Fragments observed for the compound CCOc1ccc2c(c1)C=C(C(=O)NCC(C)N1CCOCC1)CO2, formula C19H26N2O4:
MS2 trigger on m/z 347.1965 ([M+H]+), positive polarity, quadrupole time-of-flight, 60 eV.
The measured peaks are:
mass: [91.055, 103.055, 119.050, 131.051, 147.045, 175.040, 175.077, 203.071]
int: [9, 2, 8, 6, 100, 5, 26, 6]
Ion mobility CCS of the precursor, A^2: 192.0
